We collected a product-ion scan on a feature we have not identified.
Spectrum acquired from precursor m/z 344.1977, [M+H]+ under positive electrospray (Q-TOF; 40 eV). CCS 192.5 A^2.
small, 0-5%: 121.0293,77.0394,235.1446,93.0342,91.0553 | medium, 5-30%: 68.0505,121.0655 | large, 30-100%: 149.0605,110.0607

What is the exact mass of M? 343.1896
Any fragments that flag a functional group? 77.0394 = phenyl
Write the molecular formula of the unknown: C19H25N3O3
Sum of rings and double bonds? 9
SMILES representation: CCOc1cccc(C(=O)N2CCN(Cc3c(C)noc3C)CC2)c1
